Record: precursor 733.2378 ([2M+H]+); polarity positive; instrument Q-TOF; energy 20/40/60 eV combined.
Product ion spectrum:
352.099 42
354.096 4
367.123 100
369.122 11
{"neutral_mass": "366.1150", "formula": "C19H18N4O2S", "fragments": "367.123 C19H19N4O2S+"}
